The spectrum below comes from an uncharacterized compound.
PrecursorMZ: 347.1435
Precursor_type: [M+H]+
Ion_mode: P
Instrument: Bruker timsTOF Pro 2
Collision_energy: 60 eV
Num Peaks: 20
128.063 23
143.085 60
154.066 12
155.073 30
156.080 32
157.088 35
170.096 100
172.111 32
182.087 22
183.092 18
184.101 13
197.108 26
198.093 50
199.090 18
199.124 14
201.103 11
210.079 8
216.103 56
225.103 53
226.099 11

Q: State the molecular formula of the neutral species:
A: C18H22N2O3S
Q: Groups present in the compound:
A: ester, aniline nitrogen, benzene ring, pyridine
Q: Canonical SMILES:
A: CCOC(=O)c1cnc2c(C)cc(C)cc2c1N1CCS(=O)CC1
Q: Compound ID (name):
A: ethyl 6,8-dimethyl-4-(1-oxo-1lambda4-thiomorpholin-4-yl)quinoline-3-carboxylate
